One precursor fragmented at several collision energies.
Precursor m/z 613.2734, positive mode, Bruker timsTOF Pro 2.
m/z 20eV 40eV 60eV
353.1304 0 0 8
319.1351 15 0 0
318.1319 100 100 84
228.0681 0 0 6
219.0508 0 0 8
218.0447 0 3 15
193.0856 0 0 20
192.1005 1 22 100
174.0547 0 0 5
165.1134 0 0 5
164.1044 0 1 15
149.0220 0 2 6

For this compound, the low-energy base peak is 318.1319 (C15H21NNaO5+) and the high-energy base peak is 192.1005 (C9H15NNaO2+).
ADDUCT	[2M+Na]+
FORMULA	C15H21NO5
SMILES	CCOC1CC(NC(=O)c2coc(C)c2)(C(=O)O)C1(C)C
